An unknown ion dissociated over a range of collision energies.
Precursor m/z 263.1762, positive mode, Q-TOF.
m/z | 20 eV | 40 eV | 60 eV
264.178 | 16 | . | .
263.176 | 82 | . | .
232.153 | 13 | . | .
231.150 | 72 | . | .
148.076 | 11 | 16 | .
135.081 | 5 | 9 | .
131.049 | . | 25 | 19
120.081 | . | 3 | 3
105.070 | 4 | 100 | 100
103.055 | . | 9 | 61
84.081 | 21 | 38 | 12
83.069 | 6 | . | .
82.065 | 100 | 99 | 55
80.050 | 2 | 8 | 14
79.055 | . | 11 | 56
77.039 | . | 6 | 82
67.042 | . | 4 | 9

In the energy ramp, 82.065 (C5H8N+) starts as the base peak and 105.070 (C8H9+) ends as it.
What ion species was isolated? [M+H]+. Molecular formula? C15H22N2O2. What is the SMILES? COCc1cccc(CC(=O)NC2CCNCC2)c1.
